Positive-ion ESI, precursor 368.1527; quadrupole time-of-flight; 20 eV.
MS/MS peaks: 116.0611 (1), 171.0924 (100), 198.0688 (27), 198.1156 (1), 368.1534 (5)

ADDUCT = [M+H]+
NEUTRAL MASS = 367.1451
FORMULA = C21H22ClN3O
PRECURSOR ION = C21H23ClN3O+
SMILES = OC(Cc1cccc(Cl)c1)CN1CC=C(c2c[nH]c3ncccc23)CC1
